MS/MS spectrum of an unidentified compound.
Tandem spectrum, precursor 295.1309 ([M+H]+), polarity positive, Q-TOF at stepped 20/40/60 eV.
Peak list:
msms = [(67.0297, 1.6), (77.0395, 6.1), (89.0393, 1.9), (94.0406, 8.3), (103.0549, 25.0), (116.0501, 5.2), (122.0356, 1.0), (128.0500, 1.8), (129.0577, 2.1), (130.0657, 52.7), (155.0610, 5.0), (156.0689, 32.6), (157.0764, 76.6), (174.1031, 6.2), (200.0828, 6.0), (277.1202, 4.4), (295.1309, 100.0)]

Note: [M+H]+ assumed; M = 295.1309 - 1.0073 = 294.1236 Da.
There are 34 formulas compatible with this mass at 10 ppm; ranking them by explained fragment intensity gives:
C15H14N6O +2.4 ppm, 100%
C12H15FN6O2 -1.5 ppm, 98%
C13H19N4O2P -3.2 ppm, 98%
C12H18N6OS -9.0 ppm, 98%
Tie-break: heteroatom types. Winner C15H14N6O (+2.4 ppm, RDBE 12); runner-up C12H15FN6O2 needs more element kinds.
Fragment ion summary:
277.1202 C15H13N6+, loss of water (H2O)
200.0828 C11H10N3O+, loss of C4H5N3
174.1031 C10H12N3+, loss of C5H3N3O
157.0764 C10H9N2+, loss of C5H6N4O
156.0689 C10H8N2+, loss of C5H7N4O
155.0610 C10H7N2+, loss of C5H8N4O
116.0501 C8H6N+, loss of C7H9N5O
94.0406 C4H4N3+, loss of C11H11N3O
77.0395 C6H5+, loss of C9H10N6O; phenyl
Fragment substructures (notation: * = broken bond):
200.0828 *C(=O)NCc1ccccc1-n1ccnc1
174.1031 *NCc1ccccc1-n1ccnc1
157.0764 *Cc1ccccc1-n1ccnc1
156.0689 *Cc1ccccc1-n1ccnc1
Output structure c1(N)nccnc1C(=O)NCc1ccccc1-n1ccnc1, formula C15H14N6O.
